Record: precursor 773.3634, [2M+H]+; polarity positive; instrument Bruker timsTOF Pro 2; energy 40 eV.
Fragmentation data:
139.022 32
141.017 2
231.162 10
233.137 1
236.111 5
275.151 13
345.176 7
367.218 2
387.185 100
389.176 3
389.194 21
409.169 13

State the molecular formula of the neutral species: C20H26N4O2S
Substructure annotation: amide; thiophene; pyrimidine
Structure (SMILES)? CCc1ccsc1C(=O)N1CCCC(N(Cc2cncnc2)C(C)=O)CC1
